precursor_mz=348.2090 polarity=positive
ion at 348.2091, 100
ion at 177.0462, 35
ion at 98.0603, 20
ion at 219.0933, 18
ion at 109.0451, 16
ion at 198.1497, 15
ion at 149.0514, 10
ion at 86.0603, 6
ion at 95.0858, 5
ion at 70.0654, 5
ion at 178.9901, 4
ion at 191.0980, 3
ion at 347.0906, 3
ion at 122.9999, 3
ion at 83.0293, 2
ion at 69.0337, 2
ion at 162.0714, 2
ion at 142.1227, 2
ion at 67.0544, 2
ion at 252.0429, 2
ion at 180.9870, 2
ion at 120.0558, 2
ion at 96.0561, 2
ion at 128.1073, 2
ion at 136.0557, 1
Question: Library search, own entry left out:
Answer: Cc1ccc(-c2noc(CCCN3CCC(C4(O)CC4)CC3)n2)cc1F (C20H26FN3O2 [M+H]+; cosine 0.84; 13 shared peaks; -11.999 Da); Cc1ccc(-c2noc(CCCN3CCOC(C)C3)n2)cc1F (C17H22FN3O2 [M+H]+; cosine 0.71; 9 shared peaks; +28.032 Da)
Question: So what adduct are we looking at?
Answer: [M+H]+
Question: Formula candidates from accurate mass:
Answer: C12H26FN9S (+0.4 ppm), C19H26FN3O2 (+2.4 ppm), C14H26F5N3O (+6.1 ppm), C18H34ClNOS (-9.3 ppm); 28 CHNOPSFCl formulas within 10 ppm
Question: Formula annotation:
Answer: C19H26FN3O2
Question: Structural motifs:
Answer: alcohol, tertiary amine, benzene ring, aryl fluoride
Question: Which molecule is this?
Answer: (1-{3-[3-(3-fluoro-4-methylphenyl)-1,2,4-oxadiazol-5-yl]propyl}azepan-4-yl)methanol
Question: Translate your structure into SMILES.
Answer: C1CCN(CCCc2nc(-c3ccc(C)c(F)c3)no2)CCC1CO
Question: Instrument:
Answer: Bruker timsTOF Pro 2
Question: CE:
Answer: stepped 20/40/60 eV
Question: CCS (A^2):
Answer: 181.2
